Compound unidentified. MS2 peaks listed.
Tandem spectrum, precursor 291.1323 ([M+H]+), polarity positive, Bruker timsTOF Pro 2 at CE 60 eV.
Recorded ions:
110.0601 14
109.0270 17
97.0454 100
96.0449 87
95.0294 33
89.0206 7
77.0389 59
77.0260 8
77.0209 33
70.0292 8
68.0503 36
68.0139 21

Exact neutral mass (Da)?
290.1242
Chemical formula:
C13H17F3N2O2
Annotated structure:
CCc1noc(C)c1C(=O)NC(C)(C1CC1)C(F)(F)F
